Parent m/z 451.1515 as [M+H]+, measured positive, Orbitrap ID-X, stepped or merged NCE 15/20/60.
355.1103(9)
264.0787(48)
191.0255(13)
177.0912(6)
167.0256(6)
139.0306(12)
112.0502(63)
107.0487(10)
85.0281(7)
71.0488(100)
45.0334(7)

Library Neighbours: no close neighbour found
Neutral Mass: 450.1445
Candidate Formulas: C23H27ClO7 (-0.7 ppm), C16H23F5N2O7 (+3.7 ppm), C11H25Cl2FN10O4 (+4.6 ppm); 135 CHNOPSFCl formulas within 5 ppm
Formula: C23H27ClO7
Fragments: 355.1103 C21H20ClO3+; 264.0787 C17H12O3+; 191.0255 C11H8ClO+; 139.0306 C8H8Cl+; 107.0487 C7H7O+; 85.0281 C4H5O2+; 71.0488 C4H7O+; 45.0334 C2H5O+
Diagnostic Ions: 107.0487 = hydroxybenzyl
Smiles: c1c(C2OC(CO)C(O)C(O)C2O)ccc(Cl)c1Cc1ccc(OC2CCOC2)cc1
Name: Empagliflozin
